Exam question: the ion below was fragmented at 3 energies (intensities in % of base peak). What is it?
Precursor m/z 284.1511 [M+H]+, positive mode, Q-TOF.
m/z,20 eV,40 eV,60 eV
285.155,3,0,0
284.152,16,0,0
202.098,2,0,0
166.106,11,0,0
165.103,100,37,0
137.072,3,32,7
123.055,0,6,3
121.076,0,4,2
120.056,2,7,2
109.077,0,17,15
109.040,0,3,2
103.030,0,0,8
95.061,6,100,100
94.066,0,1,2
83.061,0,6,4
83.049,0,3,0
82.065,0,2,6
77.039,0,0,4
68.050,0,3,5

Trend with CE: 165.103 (C9H13N2O+) dominant early, 95.061 (C5H7N2+) dominant late.
- Deduce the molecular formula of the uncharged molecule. C15H17N5O
- Deduced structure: Cn1cc(C2OCCCC2Nc2ccc(C#N)cn2)cn1
